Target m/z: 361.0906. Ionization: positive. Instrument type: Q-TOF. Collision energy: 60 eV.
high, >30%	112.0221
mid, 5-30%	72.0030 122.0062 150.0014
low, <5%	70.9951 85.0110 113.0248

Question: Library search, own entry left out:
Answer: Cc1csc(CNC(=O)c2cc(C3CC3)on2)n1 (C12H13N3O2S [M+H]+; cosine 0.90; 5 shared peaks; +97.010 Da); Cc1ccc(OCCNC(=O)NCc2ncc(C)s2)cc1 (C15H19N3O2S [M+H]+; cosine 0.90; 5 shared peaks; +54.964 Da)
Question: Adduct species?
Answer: [M+H]+
Question: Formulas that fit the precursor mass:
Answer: C15H16N6OS2 (+1.7 ppm), C13H23Cl2FN2O2S (-2.2 ppm), C14H21ClN4OS2 (-3.4 ppm), C9H18ClF5N4OS (+6.5 ppm); 127 CHNOPSFCl formulas within 10 ppm
Question: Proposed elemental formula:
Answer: C15H16N6OS2
Question: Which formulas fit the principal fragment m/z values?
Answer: 122.0062 C6H4NS+, 112.0221 C5H6NS+
Question: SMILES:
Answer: Cc1csc(CN(C)Cc2nnc3n(C)c(=O)c4sccc4n23)n1
